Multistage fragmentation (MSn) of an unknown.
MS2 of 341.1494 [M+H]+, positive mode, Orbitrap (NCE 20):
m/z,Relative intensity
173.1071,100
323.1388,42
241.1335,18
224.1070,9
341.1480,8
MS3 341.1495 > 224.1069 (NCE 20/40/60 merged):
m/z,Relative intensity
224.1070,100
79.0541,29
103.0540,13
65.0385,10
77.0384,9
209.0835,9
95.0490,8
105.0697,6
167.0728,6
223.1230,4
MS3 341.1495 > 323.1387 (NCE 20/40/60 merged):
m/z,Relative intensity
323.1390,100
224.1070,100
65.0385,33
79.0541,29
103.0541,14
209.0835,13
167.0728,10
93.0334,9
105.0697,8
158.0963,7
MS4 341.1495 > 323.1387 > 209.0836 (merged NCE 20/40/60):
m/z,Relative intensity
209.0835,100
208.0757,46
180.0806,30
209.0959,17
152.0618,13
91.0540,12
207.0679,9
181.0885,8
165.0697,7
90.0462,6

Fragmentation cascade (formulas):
C19H21N2O4+ -(C4H7NO3)-> C15H14NO+
C19H21N2O4+ -(H2O)-> C19H19N2O3+ -(C5H8NO2)-> C14H11NO+
formula	C19H20N2O4
smiles	CCc1ccc(C2CC(c3ccco3)=NN2C(=O)CCC(=O)O)cc1
